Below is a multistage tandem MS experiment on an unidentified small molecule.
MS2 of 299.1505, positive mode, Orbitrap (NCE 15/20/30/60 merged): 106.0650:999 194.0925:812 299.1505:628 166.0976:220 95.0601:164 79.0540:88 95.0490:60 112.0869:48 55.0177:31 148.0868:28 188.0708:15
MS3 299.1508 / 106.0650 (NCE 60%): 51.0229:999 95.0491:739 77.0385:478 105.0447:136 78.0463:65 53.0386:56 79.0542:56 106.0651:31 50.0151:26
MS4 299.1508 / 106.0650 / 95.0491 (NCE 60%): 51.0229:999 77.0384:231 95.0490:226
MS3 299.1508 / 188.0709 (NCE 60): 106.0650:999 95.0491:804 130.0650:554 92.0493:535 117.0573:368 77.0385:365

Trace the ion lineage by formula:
C16H19N4O2+, minus C9H11N3O2 gives C7H8N+
C16H19N4O2+, minus C5H9N3 gives C11H10NO2+
adduct	[M+H]+
formula	C16H18N4O2
name	N-(3,5-dimethyl-1H-pyrazol-4-yl)-5-oxo-1-phenylpyrrolidine-3-carboxamide
smiles	Cc1n[nH]c(C)c1NC(=O)C1CC(=O)N(c2ccccc2)C1
